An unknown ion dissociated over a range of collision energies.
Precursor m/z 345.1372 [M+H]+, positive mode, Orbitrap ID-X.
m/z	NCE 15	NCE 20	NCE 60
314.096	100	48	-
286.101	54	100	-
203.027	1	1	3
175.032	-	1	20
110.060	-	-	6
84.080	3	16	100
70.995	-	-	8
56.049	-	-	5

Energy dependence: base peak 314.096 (C16H16N3O2S+) at low CE -> 84.080 (C5H10N+) at high CE.
Molecular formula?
C17H20N4O2S
Can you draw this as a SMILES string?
CNC(=O)C1CCCCN1C(=O)Cc1csc(-c2cccnc2)n1
